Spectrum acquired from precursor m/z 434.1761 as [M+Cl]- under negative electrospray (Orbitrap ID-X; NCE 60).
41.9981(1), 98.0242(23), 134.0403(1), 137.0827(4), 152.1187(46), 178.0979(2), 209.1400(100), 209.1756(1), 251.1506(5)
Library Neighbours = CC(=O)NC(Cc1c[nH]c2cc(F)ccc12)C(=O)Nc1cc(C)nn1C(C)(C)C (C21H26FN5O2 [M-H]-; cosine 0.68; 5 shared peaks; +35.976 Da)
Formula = C21H26FN5O2
Smiles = CC(=O)NC(Cc1c[nH]c2cc(F)ccc12)C(=O)Nc1cc(CC(C)(C)C)[nH]n1
Name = N-[3-(2,2-dimethylpropyl)-1H-pyrazol-5-yl]-2-acetamido-3-(6-fluoro-1H-indol-3-yl)propanamide
